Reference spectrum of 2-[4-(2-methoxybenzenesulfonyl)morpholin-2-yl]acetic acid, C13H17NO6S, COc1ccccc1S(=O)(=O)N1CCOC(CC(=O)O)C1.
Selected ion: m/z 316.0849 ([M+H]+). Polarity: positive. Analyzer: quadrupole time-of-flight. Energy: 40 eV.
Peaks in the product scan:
s (over 30%):
77.0396 [C6H5+],79.0554 [C6H7+],110.0611 [C6H8NO+]
m (5 to 30%):
82.0659 [C5H8N+],85.0530 [C4H7NO+],95.0502 [C6H7O+],97.0116 [C5H5S+],98.0612 [C5H8NO+],100.0409 [C4H6NO2+],123.0450,125.0069,155.0167 [C7H7O2S+],171.0117 [C7H7O3S+]
w (up to 5%):
72.0467,86.0612 [C4H8NO+],96.0445 [C5H6NO+],100.0767 [C5H10NO+],114.0549 [C5H8NO2+],126.0552 [C6H8NO2+]
Collision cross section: 160.9
